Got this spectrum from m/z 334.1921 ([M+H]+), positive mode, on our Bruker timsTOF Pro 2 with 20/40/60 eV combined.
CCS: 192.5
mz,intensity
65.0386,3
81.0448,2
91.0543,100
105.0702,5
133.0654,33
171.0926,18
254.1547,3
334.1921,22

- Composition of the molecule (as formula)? C21H23N3O
- Motif-indicating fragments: 91.0543 = benzyl/tropylium
- Can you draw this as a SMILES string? C(=O)(c1ccc(C)c(C)c1)N(C)Cc1cnn(Cc2ccccc2)c1
